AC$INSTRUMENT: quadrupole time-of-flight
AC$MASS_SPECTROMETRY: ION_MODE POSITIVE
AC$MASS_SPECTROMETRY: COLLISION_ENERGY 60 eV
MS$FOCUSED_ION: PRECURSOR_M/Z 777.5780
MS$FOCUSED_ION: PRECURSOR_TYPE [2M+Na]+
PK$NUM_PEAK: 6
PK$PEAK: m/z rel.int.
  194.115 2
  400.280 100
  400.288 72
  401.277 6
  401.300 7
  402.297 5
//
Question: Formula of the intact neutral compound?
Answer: C23H39NO3
Question: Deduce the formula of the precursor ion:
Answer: C46H78N2NaO6+
Question: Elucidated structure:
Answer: CCC(C)(C)C1CCC2(CC1)CC2C(=O)N1CCOC2(CCOCC2)CC1
